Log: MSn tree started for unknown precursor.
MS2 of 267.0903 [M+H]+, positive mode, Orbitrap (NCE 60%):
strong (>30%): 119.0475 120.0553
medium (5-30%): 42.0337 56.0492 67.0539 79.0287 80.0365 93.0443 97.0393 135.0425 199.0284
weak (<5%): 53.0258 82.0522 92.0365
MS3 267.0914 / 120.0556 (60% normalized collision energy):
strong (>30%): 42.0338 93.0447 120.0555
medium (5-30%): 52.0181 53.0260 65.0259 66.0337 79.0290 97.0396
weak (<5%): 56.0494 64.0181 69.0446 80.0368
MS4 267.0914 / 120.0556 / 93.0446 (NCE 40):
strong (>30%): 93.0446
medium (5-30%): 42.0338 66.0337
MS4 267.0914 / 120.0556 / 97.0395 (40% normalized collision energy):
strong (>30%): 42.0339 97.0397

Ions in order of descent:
C11H15N4O2S+, minus C5H9NO2S gives C6H6N3+, minus CHN gives C5H5N2+
What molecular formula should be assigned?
C11H14N4O2S
Candidate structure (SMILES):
CCC1CC1NS(=O)(=O)c1cnc2cccnn12
Name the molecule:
N-[(1R,2R)-2-ethylcyclopropyl]imidazo[1,2-b]pyridazine-3-sulfonamide
